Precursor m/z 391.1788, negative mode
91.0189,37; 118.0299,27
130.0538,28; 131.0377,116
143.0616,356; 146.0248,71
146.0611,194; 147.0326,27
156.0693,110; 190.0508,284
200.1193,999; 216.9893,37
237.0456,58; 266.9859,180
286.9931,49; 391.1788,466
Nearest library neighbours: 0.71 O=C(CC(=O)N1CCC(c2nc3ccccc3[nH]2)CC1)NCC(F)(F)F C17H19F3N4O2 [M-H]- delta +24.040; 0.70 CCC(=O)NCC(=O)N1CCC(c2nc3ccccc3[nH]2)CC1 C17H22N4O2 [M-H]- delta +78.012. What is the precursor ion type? [M-H]-. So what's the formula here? C22H24N4O3. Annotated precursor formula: C22H23N4O3-. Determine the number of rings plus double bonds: 13. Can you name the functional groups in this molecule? amide; methoxy; benzene ring; pyridine; piperidine. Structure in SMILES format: COc1cccc(C(=O)NCC(=O)N2CCC(c3c[nH]c4ncccc34)CC2)c1. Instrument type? Orbitrap ID-X, MSn scans merged into one pseudo-MS2. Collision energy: NCE 20/30/40/45/60 merged.
